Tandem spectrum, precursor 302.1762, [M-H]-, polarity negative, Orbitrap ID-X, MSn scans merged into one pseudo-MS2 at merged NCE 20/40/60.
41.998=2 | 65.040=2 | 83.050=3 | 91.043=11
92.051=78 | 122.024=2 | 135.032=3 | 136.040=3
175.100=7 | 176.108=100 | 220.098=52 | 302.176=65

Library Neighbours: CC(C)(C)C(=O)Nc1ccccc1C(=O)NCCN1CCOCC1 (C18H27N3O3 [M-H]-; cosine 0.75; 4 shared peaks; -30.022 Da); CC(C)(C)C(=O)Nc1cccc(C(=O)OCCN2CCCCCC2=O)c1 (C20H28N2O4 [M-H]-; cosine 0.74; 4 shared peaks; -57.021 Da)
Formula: C18H25NO3
Fragments: 220.098 C12H14NO3-, 176.108 C11H14NO-, 175.100 C11H13NO-, 92.051 C6H6N-, 91.043 C6H5N-
Smiles: CCCCC(=O)Nc1ccc(C(=O)OC2CCCCC2)cc1
